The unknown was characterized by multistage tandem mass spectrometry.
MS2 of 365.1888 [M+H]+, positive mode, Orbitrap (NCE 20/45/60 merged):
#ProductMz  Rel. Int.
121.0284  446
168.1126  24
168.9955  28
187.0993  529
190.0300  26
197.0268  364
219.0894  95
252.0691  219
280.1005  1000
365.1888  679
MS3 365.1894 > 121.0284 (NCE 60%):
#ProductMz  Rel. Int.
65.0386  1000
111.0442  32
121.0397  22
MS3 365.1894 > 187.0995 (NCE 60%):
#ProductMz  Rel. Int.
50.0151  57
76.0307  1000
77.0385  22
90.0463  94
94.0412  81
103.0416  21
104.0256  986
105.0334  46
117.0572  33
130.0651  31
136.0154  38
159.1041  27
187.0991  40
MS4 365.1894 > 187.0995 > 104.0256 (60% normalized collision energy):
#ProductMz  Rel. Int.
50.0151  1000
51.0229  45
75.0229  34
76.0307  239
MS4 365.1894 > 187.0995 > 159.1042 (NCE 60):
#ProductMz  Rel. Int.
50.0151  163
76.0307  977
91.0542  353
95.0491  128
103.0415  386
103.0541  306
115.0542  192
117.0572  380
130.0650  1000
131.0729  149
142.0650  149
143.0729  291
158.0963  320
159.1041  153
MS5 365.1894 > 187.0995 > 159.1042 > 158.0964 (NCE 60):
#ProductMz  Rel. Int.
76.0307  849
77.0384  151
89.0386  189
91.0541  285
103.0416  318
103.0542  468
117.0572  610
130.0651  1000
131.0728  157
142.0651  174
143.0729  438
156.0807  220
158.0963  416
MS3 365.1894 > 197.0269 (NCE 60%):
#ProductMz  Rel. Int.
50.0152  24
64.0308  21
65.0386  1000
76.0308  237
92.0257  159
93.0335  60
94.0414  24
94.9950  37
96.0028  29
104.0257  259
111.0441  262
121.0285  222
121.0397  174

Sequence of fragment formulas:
C19H29N2O3S+ -(C7H16NO2S)-> C12H13NO+ -(C5H9N)-> C7H4O+
C19H29N2O3S+ -(C7H16NO2S)-> C12H13NO+ -(CO)-> C11H13N+ -(H)-> C11H12N+
C19H29N2O3S+ -(C10H20N2)-> C9H9O3S+
Formula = C19H28N2O3S
Smiles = CCS(=O)(=O)c1ccc(C(=O)N2CCCC2CN2CCCCC2)cc1
